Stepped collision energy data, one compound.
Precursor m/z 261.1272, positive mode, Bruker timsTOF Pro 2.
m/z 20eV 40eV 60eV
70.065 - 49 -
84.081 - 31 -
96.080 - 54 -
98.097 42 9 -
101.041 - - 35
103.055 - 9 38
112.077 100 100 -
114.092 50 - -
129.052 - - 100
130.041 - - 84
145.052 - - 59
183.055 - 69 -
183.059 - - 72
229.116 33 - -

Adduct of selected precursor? [M+H-H2O]+. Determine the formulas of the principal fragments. 229.116 C11H19NO2S+, 183.059 C8H11N2OS+, 114.092 C6H12NO+, 112.077 C6H10NO+, 98.097 C6H12N+, 96.080 C6H10N+, 84.081 C5H10N+, 70.065 C4H8N+. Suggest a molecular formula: C11H22N2O4S. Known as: 1-cyclopropyl-2-{[(2,6-dimethylmorpholin-4-yl)sulfonyl]amino}ethan-1-ol. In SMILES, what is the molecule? CC1CN(S(=O)(=O)NCC(O)C2CC2)CC(C)O1.
